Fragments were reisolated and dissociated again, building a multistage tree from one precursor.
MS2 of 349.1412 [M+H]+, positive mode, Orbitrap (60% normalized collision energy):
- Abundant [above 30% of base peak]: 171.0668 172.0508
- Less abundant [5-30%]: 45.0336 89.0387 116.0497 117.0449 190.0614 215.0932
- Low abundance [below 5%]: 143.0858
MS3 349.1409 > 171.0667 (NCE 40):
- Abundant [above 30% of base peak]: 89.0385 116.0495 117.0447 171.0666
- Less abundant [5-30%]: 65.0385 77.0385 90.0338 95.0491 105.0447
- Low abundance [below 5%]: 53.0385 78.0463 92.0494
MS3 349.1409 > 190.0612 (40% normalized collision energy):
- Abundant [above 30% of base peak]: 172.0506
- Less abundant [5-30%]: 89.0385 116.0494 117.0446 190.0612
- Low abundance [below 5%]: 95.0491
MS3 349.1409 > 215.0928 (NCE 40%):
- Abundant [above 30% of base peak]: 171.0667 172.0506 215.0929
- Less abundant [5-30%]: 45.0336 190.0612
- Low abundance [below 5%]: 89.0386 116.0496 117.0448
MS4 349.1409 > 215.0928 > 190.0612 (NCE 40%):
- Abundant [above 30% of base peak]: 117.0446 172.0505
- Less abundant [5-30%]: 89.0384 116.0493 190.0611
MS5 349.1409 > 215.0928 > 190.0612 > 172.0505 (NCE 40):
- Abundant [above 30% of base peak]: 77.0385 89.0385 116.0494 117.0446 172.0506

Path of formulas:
C18H17N6O2+ -(C9H10N2O2)-> C9H7N4+
C18H17N6O2+ -(C7H6N2O)-> C11H11N4O+
1. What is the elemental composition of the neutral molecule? C18H16N6O2
2. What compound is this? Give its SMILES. O=C(NCCn1cc(-c2ccco2)cn1)c1cnn(-c2ccccc2)n1
